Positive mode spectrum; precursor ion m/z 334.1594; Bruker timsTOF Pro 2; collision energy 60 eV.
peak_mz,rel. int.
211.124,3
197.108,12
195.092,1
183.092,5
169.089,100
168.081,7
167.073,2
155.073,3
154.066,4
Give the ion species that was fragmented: [M+H]+. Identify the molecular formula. C17H23N3O2S. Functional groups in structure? sulfonamide; benzene ring; pyridine. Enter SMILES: CCN(C)S(=O)(=O)N(CC)Cc1cccc(-c2ccncc2)c1.
